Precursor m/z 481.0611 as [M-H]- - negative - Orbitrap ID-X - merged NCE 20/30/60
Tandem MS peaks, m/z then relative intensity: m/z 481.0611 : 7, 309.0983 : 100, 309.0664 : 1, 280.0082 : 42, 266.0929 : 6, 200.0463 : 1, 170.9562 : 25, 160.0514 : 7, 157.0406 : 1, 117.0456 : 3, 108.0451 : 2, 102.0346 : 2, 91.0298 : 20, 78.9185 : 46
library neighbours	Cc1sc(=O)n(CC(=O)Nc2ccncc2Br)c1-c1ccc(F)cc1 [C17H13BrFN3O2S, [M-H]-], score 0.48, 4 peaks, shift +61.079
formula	C21H19BrN6O3
fragments	309.0983 C16H13N4O3-, 280.0082 C11H11BrN3O-, 266.0929 C15H12N3O2-, 170.9562 C5H4BrN2-, 160.0514 C8H6N3O-, 91.0298 C5H3N2-, 78.9185 Br-
class	Amino acids, peptides, and analogues
smiles	NC(=O)c1nn(CC(=O)N2C(C(=O)Nc3cccc(Br)n3)CC3CC32)c2ccccc12
name	Complement factor D-IN-1
